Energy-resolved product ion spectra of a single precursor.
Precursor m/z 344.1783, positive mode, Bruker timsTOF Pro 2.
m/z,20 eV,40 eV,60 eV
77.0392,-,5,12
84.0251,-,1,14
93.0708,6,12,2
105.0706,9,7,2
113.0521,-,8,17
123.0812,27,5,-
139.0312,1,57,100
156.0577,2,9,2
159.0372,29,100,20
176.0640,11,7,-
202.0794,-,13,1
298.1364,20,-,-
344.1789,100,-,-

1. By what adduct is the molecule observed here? [M+H]+
2. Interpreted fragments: 298.1364 C14H18F2N3O2+, 202.0794 C8H10F2N3O+, 176.0640 C6H8F2N3O+, 159.0372 C6H5F2N2O+
3. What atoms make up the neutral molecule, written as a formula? C16H23F2N3O3
4. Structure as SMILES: CCOC1CC(NC(=O)c2ccnn2CC(F)F)C12CCOCC2
